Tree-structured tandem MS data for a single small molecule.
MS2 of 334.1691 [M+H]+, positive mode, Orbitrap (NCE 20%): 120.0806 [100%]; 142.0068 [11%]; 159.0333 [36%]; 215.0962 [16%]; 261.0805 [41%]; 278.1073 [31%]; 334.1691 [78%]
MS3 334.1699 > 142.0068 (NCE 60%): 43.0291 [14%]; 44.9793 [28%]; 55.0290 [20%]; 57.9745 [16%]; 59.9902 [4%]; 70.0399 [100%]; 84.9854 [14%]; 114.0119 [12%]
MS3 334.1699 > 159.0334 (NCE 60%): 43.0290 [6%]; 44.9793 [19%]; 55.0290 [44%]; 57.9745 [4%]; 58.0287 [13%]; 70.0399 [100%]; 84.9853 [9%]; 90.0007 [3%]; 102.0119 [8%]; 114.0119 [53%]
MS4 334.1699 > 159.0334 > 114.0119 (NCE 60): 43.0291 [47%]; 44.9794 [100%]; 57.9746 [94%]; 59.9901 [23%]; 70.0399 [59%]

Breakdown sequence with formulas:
C16H24N5OS+ -(C12H20N2)-> C4H4N3OS+
C16H24N5OS+ -(C12H17N)-> C4H7N4OS+ -(CH3NO)-> C3H4N3S+
FORMULA	C16H23N5OS
SMILES	Cc1ccc(CNn2cnnc2SCC(=O)NC(C)(C)C)cc1
